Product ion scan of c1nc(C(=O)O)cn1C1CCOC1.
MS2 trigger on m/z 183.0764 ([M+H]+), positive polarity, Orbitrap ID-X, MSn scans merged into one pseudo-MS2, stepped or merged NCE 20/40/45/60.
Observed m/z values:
strong (>30%): 183.0764
medium (5-30%): 41.0385 43.0541 71.0489 95.0239 113.0344
weak (<5%): 40.0182 67.0290 68.0130
